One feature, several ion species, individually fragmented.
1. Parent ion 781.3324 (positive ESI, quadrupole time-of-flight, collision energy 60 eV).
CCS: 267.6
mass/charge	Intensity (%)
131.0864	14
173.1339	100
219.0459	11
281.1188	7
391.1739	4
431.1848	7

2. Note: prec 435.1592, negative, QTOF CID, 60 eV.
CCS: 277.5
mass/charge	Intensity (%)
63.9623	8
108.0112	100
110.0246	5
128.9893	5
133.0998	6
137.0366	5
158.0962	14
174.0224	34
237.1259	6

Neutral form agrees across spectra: 390.1626 from 781.3324 as [2M+H]+, 390.1610 from 435.1592 as [M+HCOO]-.
FORMULA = C20H26N2O4S
FRAGMENTS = from the [M+HCOO]- precursor, 174.0224 C6H8NO3S-, 158.0962 C11H12N-, 110.0246 C5H4NO2-, 108.0112 C2H6NO2S-, 63.9623 O2S-
SMILES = CC(C)c1ccc2c(c1)C(NC(=O)c1coc(S(=O)(=O)N(C)C)c1)CCC2
NAME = 5-(dimethylsulfamoyl)-N-[(1R)-7-(propan-2-yl)-1,2,3,4-tetrahydronaphthalen-1-yl]furan-3-carboxamide
